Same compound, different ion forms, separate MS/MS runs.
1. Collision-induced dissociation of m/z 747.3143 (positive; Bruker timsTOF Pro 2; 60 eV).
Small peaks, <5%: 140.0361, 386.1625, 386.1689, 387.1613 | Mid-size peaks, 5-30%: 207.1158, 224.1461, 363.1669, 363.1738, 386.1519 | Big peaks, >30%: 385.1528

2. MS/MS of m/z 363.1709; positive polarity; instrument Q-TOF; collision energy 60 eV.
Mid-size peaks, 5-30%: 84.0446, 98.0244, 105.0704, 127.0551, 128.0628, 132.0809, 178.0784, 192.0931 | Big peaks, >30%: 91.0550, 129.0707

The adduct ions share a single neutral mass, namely 362.1625 from 747.3143 as [2M+Na]+, 362.1636 from 363.1709 as [M+H]+.
Formula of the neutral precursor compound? C22H22N2O3
Top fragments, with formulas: from the [2M+Na]+ precursor, 385.1528 C22H22N2NaO3+, 207.1158 C16H15+, 140.0361 C6H6NO3+
SMILES: c1(CC2c3ccccc3CCN2C(=O)CC2CC(=O)NC2=O)ccccc1
